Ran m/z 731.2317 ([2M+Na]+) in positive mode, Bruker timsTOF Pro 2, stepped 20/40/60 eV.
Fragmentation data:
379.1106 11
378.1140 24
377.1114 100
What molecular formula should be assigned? C17H20F2N2O2S.
